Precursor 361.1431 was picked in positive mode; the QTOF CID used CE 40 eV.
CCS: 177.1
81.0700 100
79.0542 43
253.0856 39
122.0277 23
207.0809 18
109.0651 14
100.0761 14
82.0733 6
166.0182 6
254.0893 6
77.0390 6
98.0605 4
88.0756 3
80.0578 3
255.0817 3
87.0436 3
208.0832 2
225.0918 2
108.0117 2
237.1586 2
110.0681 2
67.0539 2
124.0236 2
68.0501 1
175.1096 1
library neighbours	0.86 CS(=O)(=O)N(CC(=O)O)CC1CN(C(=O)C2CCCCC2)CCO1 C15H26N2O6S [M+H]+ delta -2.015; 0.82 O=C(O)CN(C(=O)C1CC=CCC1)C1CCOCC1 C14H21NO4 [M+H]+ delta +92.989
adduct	[M+H]+
formula	C15H24N2O6S
fragments	253.0856 C8H17N2O5S+, 81.0700 C6H9+, 79.0542 C6H7+
diagnostic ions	100.0761 = methylene-morpholinium
groups	carboxylic acid; amide; sulfonamide; morpholine
smiles	CS(=O)(=O)N(CC(=O)O)CC1CN(C(=O)C2CC2C2CC2)CCO1
